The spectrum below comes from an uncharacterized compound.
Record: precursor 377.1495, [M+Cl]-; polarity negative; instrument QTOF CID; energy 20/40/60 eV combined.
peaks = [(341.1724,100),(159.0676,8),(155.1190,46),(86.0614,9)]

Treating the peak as [M+Cl]- leaves a neutral of 377.1495 - 34.9694 = 342.1801 Da.
Exam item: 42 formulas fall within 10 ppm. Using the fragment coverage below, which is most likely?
C17H30N2OS2 +0.4 ppm, 100%
C17H22N6O2 -1.0 ppm, 100%
C16H26N2O6 +3.0 ppm, 100%
C14H28F2N2O3S +3.6 ppm, 100%
C15H21F3N6 +6.2 ppm, 100%
Both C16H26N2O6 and C17H22N6O2 rationalize the MS/MS pattern to the same extent, and the correct formula is C17H22N6O2 (-1.0 ppm, RDBE 10).
Fragment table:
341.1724 C17H21N6O2-, loss of hydrogen chloride (ClH)
159.0676 C8H7N4-, loss of C9H15ClN2O2
155.1190 C8H15N2O-, loss of C9H7ClN4O
86.0614 C4H8NO-, loss of C13H14ClN5O
Suggested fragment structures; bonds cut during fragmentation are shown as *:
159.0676 *Nc1ccc(-n2cccn2)nc1
155.1190 *N1CCCC(C(=O)NCC)C1
86.0614 *C(*)C(=O)NCC
Solution: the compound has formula C17H22N6O2 and SMILES CCNC(=O)C1CCCN(C(=O)Nc2ccc(-n3cccn3)nc2)C1.
